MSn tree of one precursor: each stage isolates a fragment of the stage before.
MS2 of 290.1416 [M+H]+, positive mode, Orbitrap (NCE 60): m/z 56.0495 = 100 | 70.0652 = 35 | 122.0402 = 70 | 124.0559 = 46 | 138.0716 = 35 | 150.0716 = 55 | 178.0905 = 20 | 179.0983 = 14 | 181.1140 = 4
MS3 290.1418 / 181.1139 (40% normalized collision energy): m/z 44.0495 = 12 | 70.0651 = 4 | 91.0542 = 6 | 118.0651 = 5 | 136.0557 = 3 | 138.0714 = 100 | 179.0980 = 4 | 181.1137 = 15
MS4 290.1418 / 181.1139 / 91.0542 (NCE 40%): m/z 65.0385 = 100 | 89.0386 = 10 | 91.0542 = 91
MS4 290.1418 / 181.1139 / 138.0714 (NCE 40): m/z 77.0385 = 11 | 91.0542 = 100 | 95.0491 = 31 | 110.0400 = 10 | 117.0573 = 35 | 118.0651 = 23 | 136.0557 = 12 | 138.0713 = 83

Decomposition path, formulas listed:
C14H17FN5O+, minus C4H3N3O gives C10H14FN2+, minus C2H5N gives C8H9FN+
Neutral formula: C14H16FN5O
Elucidated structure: O=C(Cn1cncn1)N1CCN(c2ccccc2F)CC1
Compound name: 1-[4-(2-fluorophenyl)piperazin-1-yl]-2-(1H-1,2,4-triazol-1-yl)ethan-1-one
